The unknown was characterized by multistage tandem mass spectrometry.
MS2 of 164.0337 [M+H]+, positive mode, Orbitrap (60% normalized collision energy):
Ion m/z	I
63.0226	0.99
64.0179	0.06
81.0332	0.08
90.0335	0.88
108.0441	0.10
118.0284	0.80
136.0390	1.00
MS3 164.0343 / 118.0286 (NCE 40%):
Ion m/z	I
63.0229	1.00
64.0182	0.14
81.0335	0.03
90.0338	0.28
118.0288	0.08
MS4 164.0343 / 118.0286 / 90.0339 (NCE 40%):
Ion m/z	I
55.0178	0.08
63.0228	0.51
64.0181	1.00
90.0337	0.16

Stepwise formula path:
C8H6NO3+, minus CH2O2 gives C7H4NO+, minus CO gives C6H4N+
Question: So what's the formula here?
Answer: C8H5NO3
Question: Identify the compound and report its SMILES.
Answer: O=C(O)c1nccc2occc12
Question: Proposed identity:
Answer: furo[3,2-c]pyridine-4-carboxylic acid
